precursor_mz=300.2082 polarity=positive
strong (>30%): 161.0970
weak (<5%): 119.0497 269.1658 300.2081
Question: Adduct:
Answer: [M+H]+
Question: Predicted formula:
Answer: C18H25N3O
Question: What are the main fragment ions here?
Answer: 269.1658 C17H21N2O+; 161.0970 C11H13O+
Question: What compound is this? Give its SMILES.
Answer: CCn1nccc1CN(C)Cc1cccc2c1OC(C)(C)C2
Question: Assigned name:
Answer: [(2,2-dimethyl-2,3-dihydro-1-benzofuran-7-yl)methyl][(1-ethyl-1H-pyrazol-5-yl)methyl]methylamine
Question: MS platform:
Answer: Bruker timsTOF Pro 2
Question: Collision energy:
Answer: 20 eV
Question: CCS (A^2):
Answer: 171.2
